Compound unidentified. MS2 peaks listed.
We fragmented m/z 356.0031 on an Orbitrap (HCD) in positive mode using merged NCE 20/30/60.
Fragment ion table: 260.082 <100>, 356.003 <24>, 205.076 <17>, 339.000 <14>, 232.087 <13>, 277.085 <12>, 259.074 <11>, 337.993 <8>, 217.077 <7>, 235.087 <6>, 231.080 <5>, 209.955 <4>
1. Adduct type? [M+H]+
2. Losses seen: Br (a bromine radical) to 277.085
3. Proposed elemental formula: C16H10BrN3O2
4. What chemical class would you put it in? Organoheterocyclic compounds > Indoles and derivatives > Hydroxyindoles
5. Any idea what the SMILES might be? O=Nc1c(-c2c(O)[nH]c3cc(Br)ccc23)[nH]c2ccccc12
